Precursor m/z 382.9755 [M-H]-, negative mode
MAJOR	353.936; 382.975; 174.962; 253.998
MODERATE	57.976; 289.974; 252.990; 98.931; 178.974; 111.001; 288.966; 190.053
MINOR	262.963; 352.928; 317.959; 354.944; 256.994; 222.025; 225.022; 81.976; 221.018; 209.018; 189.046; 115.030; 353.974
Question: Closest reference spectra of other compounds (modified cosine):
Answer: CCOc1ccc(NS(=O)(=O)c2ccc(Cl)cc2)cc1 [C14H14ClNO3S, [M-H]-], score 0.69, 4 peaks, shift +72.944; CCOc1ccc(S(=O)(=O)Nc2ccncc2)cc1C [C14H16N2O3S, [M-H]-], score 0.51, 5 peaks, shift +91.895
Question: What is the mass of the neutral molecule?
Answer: 383.9828
Question: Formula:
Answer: C15H13ClN2O2S3
Question: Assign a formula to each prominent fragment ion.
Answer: 353.936 C13H7ClN2O2S3-; 178.974 C7H3N2S2-; 174.962 C6H4ClO2S-
Question: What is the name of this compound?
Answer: 2-CHLORO-N-[2-(ETHYLSULFANYL)-1,3-BENZOTHIAZOL-6-YL]BENZENE-1-SULFONAMIDE
Question: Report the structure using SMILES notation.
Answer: CCSc1nc2ccc(NS(=O)(=O)c3ccccc3Cl)cc2s1
Question: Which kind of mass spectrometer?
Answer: Orbitrap ID-X, MSn scans merged into one pseudo-MS2
Question: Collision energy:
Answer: merged NCE 20/40/45/60
